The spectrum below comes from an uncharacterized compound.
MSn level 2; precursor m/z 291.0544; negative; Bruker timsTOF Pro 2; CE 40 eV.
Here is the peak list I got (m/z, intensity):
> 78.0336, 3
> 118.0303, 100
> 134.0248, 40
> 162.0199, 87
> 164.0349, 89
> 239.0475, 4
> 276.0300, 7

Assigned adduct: [M-H]-. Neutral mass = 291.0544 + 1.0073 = 292.0617 Da.
My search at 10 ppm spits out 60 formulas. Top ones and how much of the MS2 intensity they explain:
C14H13ClN2O3 +0.7 ppm, 100%
C9H10F2N4O5 -0.9 ppm, 100%
C13H13N2O4P +1.3 ppm, 100%
C15H8N4O3 +7.0 ppm, 100%
Fragment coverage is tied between C14H13ClN2O3 and C15H8N4O3; the assignment is C14H13ClN2O3 (+0.7 ppm, RDBE 9).
Here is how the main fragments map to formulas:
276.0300 C13H9ClN2O3-, loss of a methyl radical (CH3)
164.0349 C8H6NO3-, loss of C6H6ClN
162.0199 C8H4NO3-, loss of C6H8ClN
134.0248 C7H4NO2-, loss of C7H8ClNO
118.0303 C7H4NO-, loss of C7H8ClNO2
The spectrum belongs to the C14H13ClN2O3 compound COc1ccc(NC(=O)c2ccncc2Cl)cc1CO.
